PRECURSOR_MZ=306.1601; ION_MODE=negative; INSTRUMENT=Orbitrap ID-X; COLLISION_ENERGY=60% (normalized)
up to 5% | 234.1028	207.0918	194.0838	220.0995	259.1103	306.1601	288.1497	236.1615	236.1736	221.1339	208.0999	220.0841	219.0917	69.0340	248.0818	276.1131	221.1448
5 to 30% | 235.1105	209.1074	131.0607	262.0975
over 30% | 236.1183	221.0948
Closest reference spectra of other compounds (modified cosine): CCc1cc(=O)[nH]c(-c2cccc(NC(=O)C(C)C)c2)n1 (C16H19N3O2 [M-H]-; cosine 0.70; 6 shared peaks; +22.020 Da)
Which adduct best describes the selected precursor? [M-H]-
State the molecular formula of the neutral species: C19H21N3O
Propose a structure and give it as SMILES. CCCC(=O)Nc1cc(-c2nc3ccc(C)cc3[nH]2)ccc1C
Known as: N-[2-METHYL-5-(6-METHYL-1H-1,3-BENZODIAZOL-2-YL)PHENYL]BUTANAMIDE
